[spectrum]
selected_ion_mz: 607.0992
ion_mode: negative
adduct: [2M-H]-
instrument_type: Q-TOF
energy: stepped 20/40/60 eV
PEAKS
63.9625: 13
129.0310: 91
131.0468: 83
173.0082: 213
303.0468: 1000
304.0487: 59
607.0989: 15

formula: C11H13FN2O5S
fragments: 173.0082 C7H6FO2S-, 131.0468 C4H7N2O3-, 129.0310 C4H5N2O3-
smiles: O=C(O)CNC(=O)CNS(=O)(=O)Cc1ccc(F)cc1
